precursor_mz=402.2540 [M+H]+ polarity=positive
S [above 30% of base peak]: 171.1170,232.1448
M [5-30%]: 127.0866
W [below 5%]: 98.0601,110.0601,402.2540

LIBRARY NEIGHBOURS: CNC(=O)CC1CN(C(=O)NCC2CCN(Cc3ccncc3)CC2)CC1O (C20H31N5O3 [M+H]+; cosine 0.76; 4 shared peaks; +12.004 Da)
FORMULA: C26H31N3O
FRAGMENTS: 232.1448 C13H18N3O+, 171.1170 C13H15+, 127.0866 C6H11N2O+
CLASS: Imidazolidines
GROUPS: lactam; tertiary amine; aniline nitrogen; benzene ring; piperidine
SMILES: O=C1NCN(c2ccccc2)C12CCN(C1CCC3CCCc4cccc1c43)CC2
INSTRUMENT: Orbitrap ID-X
COLLISION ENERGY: NCE 20
